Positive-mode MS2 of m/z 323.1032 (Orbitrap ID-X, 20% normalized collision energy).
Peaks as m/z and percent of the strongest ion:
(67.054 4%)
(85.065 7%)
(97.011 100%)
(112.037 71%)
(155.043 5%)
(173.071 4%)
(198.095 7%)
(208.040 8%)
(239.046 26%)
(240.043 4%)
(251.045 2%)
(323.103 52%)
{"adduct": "[M+H]+", "neutral_mass": "322.0963", "precursor_ion": "C13H18F3N2O2S+", "fragments": "239.046 C8H10F3N2OS+; 155.043 C4H6F3N2O+; 112.037 C3H5F3N+; 97.011 C5H5S+; 85.065 C5H9O+", "formula": "C13H17F3N2O2S", "rdbe": "5", "groups": "urea; thiophene; trifluoromethyl", "smiles": "O=C(NC1CCOCC1)N(Cc1ccsc1)CC(F)(F)F"}
